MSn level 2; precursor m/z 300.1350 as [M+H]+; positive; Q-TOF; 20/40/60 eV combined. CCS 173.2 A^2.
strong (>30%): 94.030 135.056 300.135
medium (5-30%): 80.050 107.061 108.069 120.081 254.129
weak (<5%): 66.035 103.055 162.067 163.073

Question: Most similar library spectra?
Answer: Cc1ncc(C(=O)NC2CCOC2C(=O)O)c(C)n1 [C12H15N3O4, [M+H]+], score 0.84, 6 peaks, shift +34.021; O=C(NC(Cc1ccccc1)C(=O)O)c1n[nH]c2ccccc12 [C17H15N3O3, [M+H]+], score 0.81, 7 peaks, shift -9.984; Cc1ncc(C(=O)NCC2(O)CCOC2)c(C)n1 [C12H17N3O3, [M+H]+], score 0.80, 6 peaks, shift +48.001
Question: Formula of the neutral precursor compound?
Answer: C16H17N3O3
Question: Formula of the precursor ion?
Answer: C16H18N3O3+
Question: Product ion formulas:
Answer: 254.129 C15H16N3O+, 162.067 C8H8N3O+, 135.056 C7H7N2O+, 120.081 C8H10N+, 108.069 C6H8N2+, 107.061 C6H7N2+
Question: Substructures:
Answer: carboxylic acid; amide; benzene ring; pyrimidine
Question: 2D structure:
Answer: n1cc(C(=O)NC(Cc2ccccc2)C(=O)O)c(C)nc1C
